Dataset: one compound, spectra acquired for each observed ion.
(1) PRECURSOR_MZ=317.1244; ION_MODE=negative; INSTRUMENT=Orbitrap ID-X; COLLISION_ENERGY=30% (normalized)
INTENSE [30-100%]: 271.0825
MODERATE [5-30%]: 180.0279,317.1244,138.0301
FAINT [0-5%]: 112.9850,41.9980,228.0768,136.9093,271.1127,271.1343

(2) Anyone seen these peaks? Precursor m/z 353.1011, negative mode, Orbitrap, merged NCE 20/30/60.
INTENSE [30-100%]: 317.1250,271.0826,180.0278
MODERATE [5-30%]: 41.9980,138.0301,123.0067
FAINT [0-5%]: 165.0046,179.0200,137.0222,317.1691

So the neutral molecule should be 318.1317 from 317.1244 as [M-H]-, 318.1317 from 353.1011 as [M+Cl]-.
{"formula": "C15H18N4O4", "fragments": "from the [M+Cl]- precursor, 317.1250 C15H17N4O4-; 271.0826 C13H11N4O3-; 180.0278 C6H4N4O3-; 138.0301 C5H4N3O2-; 41.9980 CNO-", "smiles": "O=c1[nH]c(=O)n(Cc2ccccc2)c(N)c1N(C)C(=O)OCC"}
